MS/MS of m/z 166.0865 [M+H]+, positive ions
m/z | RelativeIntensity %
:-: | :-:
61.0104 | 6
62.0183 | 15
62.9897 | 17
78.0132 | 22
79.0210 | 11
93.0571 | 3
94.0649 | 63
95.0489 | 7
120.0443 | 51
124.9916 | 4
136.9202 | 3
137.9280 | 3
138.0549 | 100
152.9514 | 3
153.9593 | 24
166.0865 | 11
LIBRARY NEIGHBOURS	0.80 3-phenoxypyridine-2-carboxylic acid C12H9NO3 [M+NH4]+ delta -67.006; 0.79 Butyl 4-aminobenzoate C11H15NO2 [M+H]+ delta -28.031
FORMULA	C9H11NO2
SMILES	CCOC(=O)c1ccc(N)cc1
NAME	benzocaine
INSTRUMENT	Orbitrap ID-X
COLLISION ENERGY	NCE 30
